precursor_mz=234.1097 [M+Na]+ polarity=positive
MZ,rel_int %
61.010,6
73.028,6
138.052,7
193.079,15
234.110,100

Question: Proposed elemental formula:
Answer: C11H17NO3
Question: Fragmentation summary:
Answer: 138.052 C5H9NNaO2+; 73.028 C3H5O2+
Question: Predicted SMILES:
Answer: O=C(O)C1CCCN1C(=O)C1CCCC1
Question: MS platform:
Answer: Orbitrap ID-X
Question: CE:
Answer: stepped or merged NCE 20/30/60
